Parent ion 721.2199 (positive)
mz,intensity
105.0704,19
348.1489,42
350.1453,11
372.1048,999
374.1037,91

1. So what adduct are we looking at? [2M+Na]+
2. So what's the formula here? C18H20FNO3S
3. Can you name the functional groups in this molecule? amide; sulfone; benzene ring; aryl fluoride
4. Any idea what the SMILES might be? Cc1cccc(CS(=O)(=O)CC(=O)NCc2ccc(C)c(F)c2)c1
5. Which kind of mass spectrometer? Bruker timsTOF Pro 2
6. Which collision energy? stepped 20/40/60 eV
7. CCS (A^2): 263.3
